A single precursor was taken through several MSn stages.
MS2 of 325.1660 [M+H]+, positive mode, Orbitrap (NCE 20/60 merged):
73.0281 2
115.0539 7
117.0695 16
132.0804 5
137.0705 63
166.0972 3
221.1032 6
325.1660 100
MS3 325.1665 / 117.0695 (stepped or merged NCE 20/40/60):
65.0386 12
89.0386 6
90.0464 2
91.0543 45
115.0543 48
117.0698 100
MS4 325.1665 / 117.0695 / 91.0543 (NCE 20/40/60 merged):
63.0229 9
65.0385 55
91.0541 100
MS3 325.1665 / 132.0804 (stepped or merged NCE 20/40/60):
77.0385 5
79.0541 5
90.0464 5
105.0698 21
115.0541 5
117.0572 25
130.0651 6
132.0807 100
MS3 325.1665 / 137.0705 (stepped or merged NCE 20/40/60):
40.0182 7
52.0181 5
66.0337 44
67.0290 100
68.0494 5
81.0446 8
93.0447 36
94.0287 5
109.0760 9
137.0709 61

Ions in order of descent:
C18H21N4O2+, minus C9H12N4O2 gives C9H9+, minus C2H2 gives C7H7+
C18H21N4O2+, minus C9H11N3O2 gives C9H10N+
Which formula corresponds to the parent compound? C18H20N4O2. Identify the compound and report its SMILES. O=C(c1cc(N2CCOCC2)ncn1)N1CCc2ccccc2C1.
